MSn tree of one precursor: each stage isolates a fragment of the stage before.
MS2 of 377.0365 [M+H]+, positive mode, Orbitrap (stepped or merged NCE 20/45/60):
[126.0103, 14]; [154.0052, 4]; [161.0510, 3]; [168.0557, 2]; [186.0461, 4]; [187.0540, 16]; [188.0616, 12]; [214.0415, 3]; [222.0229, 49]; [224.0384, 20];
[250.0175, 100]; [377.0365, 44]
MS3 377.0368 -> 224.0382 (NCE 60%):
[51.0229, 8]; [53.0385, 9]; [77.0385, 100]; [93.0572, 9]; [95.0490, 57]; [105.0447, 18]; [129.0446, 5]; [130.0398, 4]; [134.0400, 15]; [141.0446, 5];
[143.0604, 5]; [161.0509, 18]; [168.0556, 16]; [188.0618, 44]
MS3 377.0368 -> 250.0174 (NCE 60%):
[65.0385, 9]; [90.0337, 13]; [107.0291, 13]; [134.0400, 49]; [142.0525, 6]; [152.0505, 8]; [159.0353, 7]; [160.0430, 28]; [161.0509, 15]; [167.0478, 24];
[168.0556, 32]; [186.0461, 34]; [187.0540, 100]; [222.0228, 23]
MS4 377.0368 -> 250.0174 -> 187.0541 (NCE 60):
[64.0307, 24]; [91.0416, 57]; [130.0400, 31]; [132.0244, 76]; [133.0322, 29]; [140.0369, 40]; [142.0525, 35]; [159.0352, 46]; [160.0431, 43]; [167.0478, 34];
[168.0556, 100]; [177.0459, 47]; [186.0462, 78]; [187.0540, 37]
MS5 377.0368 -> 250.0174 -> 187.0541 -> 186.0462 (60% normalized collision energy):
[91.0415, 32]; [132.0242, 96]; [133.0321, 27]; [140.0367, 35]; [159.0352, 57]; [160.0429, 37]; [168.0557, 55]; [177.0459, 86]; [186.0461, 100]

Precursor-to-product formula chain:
C17H12Cl2FN4O+ -(C7H4ClNO)-> C10H8ClFN3+
C17H12Cl2FN4O+ -(C6H6ClN)-> C11H6ClFN3O+ -(CClO)-> C10H6FN3+ -(H)-> C10H5FN3+
Molecular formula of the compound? C17H11Cl2FN4O. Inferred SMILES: n1cc(F)c(Nc2ccc(C(=O)Nc3ccccc3Cl)cc2)nc1Cl.
